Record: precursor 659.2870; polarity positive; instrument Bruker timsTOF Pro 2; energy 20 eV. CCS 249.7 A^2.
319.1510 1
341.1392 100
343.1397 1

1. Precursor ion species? [2M+Na]+
2. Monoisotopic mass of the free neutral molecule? 318.1492
3. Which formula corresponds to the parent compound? C16H19FN4O2
4. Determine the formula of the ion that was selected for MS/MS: C32H38F2N8NaO4+
